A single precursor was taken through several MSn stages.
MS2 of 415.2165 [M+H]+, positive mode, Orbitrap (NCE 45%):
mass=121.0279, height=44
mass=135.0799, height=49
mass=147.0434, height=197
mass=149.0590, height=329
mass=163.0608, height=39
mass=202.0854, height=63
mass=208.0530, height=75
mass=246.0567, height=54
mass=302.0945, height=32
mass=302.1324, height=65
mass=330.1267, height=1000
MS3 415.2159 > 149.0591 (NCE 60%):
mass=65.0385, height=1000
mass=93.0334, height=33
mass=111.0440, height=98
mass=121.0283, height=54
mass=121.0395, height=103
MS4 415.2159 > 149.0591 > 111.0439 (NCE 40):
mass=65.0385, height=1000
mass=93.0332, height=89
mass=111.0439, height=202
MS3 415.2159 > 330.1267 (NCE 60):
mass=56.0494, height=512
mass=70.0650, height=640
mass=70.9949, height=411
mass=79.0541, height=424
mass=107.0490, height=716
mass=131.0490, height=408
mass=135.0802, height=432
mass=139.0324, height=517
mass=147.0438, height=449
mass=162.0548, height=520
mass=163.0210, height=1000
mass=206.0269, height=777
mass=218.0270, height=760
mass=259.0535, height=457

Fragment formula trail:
C22H31N4O2S+ -(C13H22N4S)-> C9H9O2+ -(C3H2)-> C6H7O2+
C22H31N4O2S+ -(C5H11N)-> C17H20N3O2S+
Proposed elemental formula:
C22H30N4O2S
Proposed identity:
1-(4-ETHOXYBENZOYL)-4-{4-[(PIPERIDIN-1-YL)METHYL]-1,3-THIAZOL-2-YL}PIPERAZINE
Compound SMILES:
CCOc1ccc(C(=O)N2CCN(c3nc(CN4CCCCC4)cs3)CC2)cc1
